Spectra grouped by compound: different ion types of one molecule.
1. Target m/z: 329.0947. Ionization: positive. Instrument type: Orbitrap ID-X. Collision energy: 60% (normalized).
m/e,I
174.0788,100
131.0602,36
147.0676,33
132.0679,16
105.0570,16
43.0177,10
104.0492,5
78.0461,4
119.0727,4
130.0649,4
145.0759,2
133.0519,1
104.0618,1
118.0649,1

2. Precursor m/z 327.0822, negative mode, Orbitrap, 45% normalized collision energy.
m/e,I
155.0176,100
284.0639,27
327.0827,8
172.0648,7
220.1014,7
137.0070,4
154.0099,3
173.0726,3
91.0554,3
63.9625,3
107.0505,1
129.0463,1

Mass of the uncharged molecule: 328.0874 from 329.0947 as [M+H]+; 328.0895 from 327.0822 as [M-H]-.
Determine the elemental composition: C17H16N2O3S. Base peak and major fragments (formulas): from the [M+H]+ precursor, 174.0788 C10H10N2O+; 132.0679 C8H8N2+; 131.0602 C8H7N2+; 130.0649 C9H8N+; 78.0461 C6H6+. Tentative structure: N(c1ccc(-c2cnc(C)o2)cc1)S(=O)(=O)c1ccccc1C.
